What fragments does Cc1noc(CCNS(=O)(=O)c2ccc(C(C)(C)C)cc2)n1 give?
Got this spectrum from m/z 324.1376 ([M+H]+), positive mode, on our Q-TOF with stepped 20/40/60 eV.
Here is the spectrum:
(77.0389,13) / (79.0544,11) / (91.0545,65) /
(93.0700,8) / (99.0554,11) / (103.0545,7) /
(105.0701,76) / (111.0555,18) / (115.0546,11) /
(117.0699,15) / (118.0773,12) / (131.0859,11) /
(133.1015,100) / (161.1079,25) / (181.0684,5) /
(190.0278,4) / (197.0635,78) / (199.0595,5) /
(306.1270,25) / (324.1380,100)
Collision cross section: 180.2
